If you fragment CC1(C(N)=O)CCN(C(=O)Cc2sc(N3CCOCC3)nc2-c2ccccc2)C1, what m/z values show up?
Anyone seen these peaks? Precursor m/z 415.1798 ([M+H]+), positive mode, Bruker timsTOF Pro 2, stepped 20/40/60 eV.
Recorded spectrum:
Weak: m/z 84.081 [C5H10N+], 112.076 [C6H10NO+], 129.102 [C6H13N2O+], 149.024, 202.056, 215.064 [C12H11N2S+], 287.085 [C15H15N2O2S+]
Medium: m/z 261.089
Strong: m/z 147.027, 259.091 [C14H15N2OS+], 415.180 [C21H27N4O3S+]
CCS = 205.9
